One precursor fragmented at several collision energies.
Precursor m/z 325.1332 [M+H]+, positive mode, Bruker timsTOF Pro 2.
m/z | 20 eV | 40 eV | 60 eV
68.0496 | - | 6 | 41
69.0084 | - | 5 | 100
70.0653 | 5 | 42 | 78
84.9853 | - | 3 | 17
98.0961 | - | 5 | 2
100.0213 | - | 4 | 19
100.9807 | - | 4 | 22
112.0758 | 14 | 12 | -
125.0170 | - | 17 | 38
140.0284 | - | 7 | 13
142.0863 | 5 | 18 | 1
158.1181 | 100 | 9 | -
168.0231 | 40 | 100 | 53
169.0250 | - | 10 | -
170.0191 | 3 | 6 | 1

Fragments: 168.0231 C6H6N3OS+, 158.1181 C8H16NO2+, 142.0863 C7H12NO2+, 140.0284 C5H6N3S+, 125.0170 C5H5N2S+, 112.0758 C6H10NO+, 84.9853 C2HN2S+, 70.0653 C4H8N+
Formula: C14H20N4O3S
Smiles: C(=O)(CCN(C(=O)Nc1nnc(C2CC2)s1)C1CC1)OCC
